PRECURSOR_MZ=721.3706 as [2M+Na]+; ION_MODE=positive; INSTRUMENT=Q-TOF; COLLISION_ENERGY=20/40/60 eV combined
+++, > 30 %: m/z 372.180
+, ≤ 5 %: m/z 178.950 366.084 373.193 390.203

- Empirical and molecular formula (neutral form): C20H23N5O
